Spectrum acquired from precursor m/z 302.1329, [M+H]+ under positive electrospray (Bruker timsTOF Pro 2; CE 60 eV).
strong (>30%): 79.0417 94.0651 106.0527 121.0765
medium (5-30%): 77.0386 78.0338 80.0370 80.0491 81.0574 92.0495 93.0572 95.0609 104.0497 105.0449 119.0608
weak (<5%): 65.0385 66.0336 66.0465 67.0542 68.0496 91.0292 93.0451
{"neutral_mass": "301.1249", "formula": "C16H19N3OS", "groups": "amide, thioether, benzene ring, pyridine", "smiles": "CSc1cccc(N(C)C(=O)c2cc(N(C)C)ccn2)c1"}
